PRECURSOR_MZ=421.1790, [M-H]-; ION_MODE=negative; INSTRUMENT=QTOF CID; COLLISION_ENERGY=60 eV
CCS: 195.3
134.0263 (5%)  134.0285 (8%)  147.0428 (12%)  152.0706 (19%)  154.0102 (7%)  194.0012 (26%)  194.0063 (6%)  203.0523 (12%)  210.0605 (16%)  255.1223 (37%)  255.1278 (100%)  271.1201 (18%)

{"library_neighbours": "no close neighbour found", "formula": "C21H30N2O5S", "fragments": "210.0605 C10H12NO2S-; 154.0102 C7H6O2S-; 152.0706 C8H10NO2-; 134.0285 C4H8NO2S-", "smiles": "O=C(OC)C1(NC(=O)CCc2ccc(S(=O)(=O)N3CCCC3)cc2)CCCCC1"}
